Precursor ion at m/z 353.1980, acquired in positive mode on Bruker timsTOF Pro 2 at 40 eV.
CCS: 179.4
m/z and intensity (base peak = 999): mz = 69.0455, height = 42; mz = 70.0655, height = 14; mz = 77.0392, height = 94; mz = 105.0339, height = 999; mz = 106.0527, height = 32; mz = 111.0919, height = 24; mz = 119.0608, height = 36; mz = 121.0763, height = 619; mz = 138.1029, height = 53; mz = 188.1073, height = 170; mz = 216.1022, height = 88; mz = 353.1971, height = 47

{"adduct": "[M+H]+", "formula": "C20H24N4O2", "smiles": "c1cccc(C(=O)N2CCCC(C(=O)N3CCCC3c3ncc[nH]3)C2)c1", "name": "1-benzoyl-3-[2-(1H-imidazol-2-yl)pyrrolidine-1-carbonyl]piperidine"}
